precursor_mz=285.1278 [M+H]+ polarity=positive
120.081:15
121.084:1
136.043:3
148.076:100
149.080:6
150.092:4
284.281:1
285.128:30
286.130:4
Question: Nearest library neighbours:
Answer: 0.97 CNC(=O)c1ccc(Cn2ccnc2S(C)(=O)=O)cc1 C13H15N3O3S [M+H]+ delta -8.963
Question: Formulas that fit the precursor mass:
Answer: C13H20N2O3S (+3.7 ppm), C11H22FO5P (+5.8 ppm), C8H18F2N6OS (-9.0 ppm); 31 CHNOPSFCl formulas within 10 ppm
Question: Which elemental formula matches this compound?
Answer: C13H20N2O3S
Question: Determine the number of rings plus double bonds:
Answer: 5
Question: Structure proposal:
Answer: CNC(=O)c1ccc(CN(C)CCS(C)(=O)=O)cc1
Question: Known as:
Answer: 4-{[(2-methanesulfonylethyl)(methyl)amino]methyl}-N-methylbenzamide
Question: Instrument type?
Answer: Bruker timsTOF Pro 2
Question: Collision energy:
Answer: 20 eV
